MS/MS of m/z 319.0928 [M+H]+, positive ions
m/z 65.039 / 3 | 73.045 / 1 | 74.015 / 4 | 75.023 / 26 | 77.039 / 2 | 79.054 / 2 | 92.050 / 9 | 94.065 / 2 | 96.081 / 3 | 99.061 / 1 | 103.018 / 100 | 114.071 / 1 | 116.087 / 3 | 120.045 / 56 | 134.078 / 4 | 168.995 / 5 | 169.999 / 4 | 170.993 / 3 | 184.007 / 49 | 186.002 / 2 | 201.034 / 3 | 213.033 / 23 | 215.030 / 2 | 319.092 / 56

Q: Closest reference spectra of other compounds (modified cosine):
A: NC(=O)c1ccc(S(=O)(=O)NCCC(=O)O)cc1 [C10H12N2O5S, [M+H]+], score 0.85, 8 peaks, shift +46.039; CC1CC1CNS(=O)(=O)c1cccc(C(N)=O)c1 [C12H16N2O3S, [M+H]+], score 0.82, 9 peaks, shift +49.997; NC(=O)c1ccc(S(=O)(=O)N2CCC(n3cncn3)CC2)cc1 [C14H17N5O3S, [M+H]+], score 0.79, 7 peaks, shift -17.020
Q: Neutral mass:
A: 318.0850
Q: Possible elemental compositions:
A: C21H12F2O (-0.3 ppm), C13H16F2N2O3S (+1.7 ppm), C12H15FN2O7 (-2.5 ppm), C9H23N2O4PS2 (+5.8 ppm), C13H16F6S (-6.8 ppm); 73 CHNOPSFCl formulas within 10 ppm
Q: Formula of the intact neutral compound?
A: C13H16F2N2O3S
Q: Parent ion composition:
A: C13H17F2N2O3S+
Q: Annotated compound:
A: 4-{[3-(2,2-difluoroethyl)-3-methylazetidin-1-yl]sulfonyl}benzamide
Q: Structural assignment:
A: c1cc(S(=O)(=O)N2CC(C)(CC(F)F)C2)ccc1C(N)=O
Q: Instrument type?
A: Bruker timsTOF Pro 2
Q: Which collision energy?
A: 20/40/60 eV combined
Q: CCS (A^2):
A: 166.9
